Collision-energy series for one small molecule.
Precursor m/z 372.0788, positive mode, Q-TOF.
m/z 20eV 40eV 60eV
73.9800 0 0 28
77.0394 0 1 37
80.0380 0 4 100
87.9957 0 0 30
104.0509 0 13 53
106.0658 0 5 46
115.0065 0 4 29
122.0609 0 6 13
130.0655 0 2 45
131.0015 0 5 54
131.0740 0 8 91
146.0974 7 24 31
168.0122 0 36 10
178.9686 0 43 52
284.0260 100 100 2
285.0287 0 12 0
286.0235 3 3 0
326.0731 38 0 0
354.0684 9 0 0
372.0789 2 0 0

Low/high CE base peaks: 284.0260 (C11H11ClN3O2S+) / 80.0380 (C4H4N2+).
Adduct: [M+H]+
Fragments: 326.0731 C14H17ClN3O2S+; 284.0260 C11H11ClN3O2S+; 178.9686 C4H4ClN2O2S+; 168.0122 C7H6NO2S+; 146.0974 C10H12N+; 131.0740 C9H9N+; 130.0655 C9H8N+; 106.0658 C7H8N+
Formula: C15H18ClN3O4S
Smiles: c1(NS(=O)(=O)c2c(Cl)cnn2C)ccc(CC(CC)C(=O)O)cc1
